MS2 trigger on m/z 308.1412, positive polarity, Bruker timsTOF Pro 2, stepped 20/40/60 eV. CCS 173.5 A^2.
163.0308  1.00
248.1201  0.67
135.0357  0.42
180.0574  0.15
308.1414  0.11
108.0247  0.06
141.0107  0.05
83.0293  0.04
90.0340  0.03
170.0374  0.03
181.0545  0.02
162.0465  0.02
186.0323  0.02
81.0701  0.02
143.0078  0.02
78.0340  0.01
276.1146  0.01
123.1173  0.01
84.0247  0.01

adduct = [M+H]+
neutral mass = 307.1332
formula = C15H18FN3O3
precursor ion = C15H19FN3O3+
name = methyl (2S)-2-({3-fluoroimidazo[1,2-a]pyridin-2-yl}formamido)-3,3-dimethylbutanoate
smiles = COC(=O)C(NC(=O)c1nc2ccccn2c1F)C(C)(C)C
